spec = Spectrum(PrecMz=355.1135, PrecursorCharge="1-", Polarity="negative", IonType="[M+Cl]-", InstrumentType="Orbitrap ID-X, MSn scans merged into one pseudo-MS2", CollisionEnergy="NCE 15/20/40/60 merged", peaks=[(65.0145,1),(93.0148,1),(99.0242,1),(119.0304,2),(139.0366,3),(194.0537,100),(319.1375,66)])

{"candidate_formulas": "C8H22F2N6O3S (-0.4 ppm), C16H18F2N4O (-2.4 ppm), C18H22ClFN2 (-4.5 ppm); 19 CHNOPSFCl formulas within 5 ppm", "formula": "C16H18F2N4O", "rdbe": "9", "smiles": "O=C(CCC1CCNC1)Nc1cc(-c2cc(F)cc(F)c2)[nH]n1"}
